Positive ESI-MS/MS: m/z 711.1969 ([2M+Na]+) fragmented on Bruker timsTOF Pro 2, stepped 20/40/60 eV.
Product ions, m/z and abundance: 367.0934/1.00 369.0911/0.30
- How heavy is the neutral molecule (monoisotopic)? 344.1040
- Assigned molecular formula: C17H17ClN4O2
- Looking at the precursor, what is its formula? C34H34Cl2N8NaO4+
